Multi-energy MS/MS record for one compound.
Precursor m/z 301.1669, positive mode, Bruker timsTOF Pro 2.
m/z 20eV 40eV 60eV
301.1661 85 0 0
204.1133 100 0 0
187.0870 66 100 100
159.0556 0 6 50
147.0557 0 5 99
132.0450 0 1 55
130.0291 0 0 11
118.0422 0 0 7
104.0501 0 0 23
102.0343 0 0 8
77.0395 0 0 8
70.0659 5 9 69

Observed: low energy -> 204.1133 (C11H14N3O+) base peak; high energy -> 187.0870 (C11H11N2O+) base peak.
What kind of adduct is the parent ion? [M+H]+. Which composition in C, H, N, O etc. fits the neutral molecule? C16H20N4O2. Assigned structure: CC(Cn1ncc2ccccc2c1=O)NC(=O)C1CCCN1.
